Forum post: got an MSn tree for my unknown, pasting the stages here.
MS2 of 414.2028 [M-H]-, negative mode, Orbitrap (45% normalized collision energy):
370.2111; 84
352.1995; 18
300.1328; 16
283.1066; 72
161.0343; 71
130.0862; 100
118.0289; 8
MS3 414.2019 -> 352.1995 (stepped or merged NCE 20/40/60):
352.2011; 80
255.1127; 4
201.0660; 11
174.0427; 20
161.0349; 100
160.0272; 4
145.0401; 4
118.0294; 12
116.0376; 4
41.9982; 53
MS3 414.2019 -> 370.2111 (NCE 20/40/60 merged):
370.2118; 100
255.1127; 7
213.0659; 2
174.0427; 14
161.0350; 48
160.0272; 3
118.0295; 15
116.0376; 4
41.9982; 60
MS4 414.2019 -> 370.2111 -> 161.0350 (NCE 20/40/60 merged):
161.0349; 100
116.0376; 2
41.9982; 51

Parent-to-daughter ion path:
C22H28N3O5- -(CO2)-> C21H28N3O3- -(C13H23NO)-> C8H5N2O2-
FORMULA: C22H29N3O5
SMILES: CC(C)CC(NC(=O)C1CCC(Cn2c(=O)[nH]c3ccccc3c2=O)CC1)C(=O)O
